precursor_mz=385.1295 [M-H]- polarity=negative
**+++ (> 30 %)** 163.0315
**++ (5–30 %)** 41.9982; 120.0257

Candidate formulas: C9H20ClF5N8O (-0.3 ppm), C17H18F4N4O2 (+0.5 ppm), C13H26N2O9S (+2.3 ppm), C15H23F4N2O3P (-3.8 ppm); 63 CHNOPSFCl formulas within 5 ppm
Chemical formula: C17H18F4N4O2
Is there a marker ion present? 41.9982 = cyanate
Annotated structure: c1(-c2ccc(F)cc2)nc(CN2CCC(C(=O)NCC(F)(F)F)CC2)no1
Which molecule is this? 1-{[5-(4-fluorophenyl)-1,2,4-oxadiazol-3-yl]methyl}-N-(2,2,2-trifluoroethyl)piperidine-4-carboxamide
Instrument: Orbitrap ID-X
CE: NCE 60%
